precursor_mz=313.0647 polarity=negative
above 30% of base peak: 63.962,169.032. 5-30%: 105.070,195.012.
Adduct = [M-H]-
Formula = C16H14N2O3S
Smiles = N#Cc1ccc(NC(=O)CS(=O)(=O)Cc2ccccc2)cc1
Instrument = Orbitrap ID-X
Collision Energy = NCE 30
